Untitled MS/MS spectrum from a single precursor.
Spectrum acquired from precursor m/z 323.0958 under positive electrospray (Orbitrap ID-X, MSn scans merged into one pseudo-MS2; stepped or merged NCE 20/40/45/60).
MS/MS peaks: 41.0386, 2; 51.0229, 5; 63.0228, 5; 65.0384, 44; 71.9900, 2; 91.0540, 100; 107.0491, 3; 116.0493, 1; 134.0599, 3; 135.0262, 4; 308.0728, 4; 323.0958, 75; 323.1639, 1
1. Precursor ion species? [M+H]+
2. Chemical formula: C17H14N4OS
3. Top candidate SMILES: COc1ccccc1-c1nnc2sc(Cc3ccccc3)nn12
4. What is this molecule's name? 6-benzyl-3-(2-methoxyphenyl)[1,2,4]triazolo[3,4-b][1,3,4]thiadiazole
